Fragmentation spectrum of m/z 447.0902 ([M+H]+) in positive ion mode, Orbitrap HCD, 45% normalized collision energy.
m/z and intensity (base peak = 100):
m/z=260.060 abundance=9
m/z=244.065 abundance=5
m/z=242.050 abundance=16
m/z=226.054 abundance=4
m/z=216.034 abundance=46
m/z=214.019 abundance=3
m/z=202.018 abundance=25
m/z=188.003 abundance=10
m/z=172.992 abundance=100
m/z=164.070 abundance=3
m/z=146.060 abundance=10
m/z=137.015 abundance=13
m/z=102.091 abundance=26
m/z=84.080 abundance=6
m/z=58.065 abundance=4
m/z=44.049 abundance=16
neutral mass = 446.0834
precursor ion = C19H25Cl2N2O4S+
fragments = 242.050 C12H14Cl2N+, 216.034 C10H12Cl2N+, 202.018 C9H10Cl2N+, 188.003 C8H8Cl2N+, 172.992 C8H7Cl2+, 137.015 C8H6Cl+, 102.091 C5H12NO+, 44.049 C2H6N+
formula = C19H24Cl2N2O4S
rdbe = 8
class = Benzenoids > Benzene and substituted derivatives > Sulfanilides
groups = alcohol; tertiary amine; aniline nitrogen; sulfonamide; benzene ring; aryl chloride
smiles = CN(CCc1ccc(Cl)c(Cl)c1)CC(O)COc1ccc(NS(C)(=O)=O)cc1
